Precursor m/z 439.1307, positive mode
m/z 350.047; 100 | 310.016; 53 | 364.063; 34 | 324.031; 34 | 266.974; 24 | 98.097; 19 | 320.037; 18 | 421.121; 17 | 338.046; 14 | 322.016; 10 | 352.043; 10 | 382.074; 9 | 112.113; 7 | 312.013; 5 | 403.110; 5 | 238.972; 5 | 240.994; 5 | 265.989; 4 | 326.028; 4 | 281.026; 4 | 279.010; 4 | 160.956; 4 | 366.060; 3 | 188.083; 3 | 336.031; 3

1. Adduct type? [M+H]+
2. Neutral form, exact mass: 438.1225
3. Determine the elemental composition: C20H24Cl2N4O3
4. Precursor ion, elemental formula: C20H25Cl2N4O3+
5. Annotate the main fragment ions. 364.063 C17H16Cl2N3O2+, 350.047 C16H14Cl2N3O2+, 324.031 C14H12Cl2N3O2+, 266.974 C11H5Cl2N2O2+, 98.097 C6H12N+
6. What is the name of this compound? 1-{4-[6-(2,3-dichlorophenoxy)pyridazine-3-carbonyl]-2-methylpiperazin-1-yl}-2-methylpropan-2-ol
7. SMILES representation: CC1CN(C(=O)c2ccc(Oc3cccc(Cl)c3Cl)nn2)CCN1CC(C)(C)O
8. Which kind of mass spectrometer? Bruker timsTOF Pro 2
9. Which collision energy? 40 eV
10. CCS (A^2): 194.3
